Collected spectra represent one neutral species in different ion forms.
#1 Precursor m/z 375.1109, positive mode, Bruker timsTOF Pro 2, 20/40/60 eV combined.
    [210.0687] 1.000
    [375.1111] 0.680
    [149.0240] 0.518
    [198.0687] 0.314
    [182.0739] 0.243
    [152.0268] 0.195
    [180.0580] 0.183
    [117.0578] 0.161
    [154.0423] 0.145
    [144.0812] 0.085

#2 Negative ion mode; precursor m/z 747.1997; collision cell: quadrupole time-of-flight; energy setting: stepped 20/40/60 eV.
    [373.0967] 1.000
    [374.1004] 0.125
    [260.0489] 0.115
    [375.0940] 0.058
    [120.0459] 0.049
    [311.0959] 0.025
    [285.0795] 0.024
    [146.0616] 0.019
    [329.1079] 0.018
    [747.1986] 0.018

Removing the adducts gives 374.1036 from 375.1109 as [M+H]+; 374.1035 from 747.1997 as [2M-H]-.
1. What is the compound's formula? C19H19ClN2O4
2. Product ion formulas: from the [M+H]+ precursor, 210.0687 C11H13ClNO+, 198.0687 C10H13ClNO+, 182.0739 C10H13ClN+, 152.0268 C8H7ClN+, 149.0240 C8H5O3+
3. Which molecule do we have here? 3-({[5-chloro-2-(morpholin-4-yl)phenyl]methyl}carbamoyl)benzoic acid
4. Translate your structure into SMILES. N1(c2ccc(Cl)cc2CNC(=O)c2cccc(C(=O)O)c2)CCOCC1
